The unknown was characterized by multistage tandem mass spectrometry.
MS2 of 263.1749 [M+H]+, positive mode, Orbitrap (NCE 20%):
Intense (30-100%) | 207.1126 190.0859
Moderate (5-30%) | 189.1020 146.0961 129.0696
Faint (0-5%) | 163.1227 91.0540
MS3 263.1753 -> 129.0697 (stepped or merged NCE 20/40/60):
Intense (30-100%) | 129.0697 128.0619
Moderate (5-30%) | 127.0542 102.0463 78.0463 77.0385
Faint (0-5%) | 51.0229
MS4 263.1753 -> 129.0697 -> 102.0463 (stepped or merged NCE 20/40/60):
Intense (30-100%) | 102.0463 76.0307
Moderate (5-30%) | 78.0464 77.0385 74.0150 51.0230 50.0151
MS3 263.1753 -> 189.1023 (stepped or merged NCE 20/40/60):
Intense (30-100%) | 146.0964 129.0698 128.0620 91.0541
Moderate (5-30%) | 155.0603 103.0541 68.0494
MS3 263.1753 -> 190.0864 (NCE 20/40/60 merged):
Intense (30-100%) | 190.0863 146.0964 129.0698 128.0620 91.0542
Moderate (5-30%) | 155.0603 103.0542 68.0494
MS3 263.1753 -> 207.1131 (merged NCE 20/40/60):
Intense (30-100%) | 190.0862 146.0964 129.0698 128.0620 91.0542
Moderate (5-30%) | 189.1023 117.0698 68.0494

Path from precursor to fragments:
C15H23N2O2+ -(C5H14N2O2)-> C10H9+ -(C2H3)-> C8H6+
C15H23N2O2+ -(C4H10O)-> C11H13N2O+
C15H23N2O2+ -(C4H11N)-> C11H12NO2+
C15H23N2O2+ -(C4H8)-> C11H15N2O2+
1. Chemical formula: C15H22N2O2
2. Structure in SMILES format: CC(C)(C)OC(=O)N1CC(N)C(c2ccccc2)C1
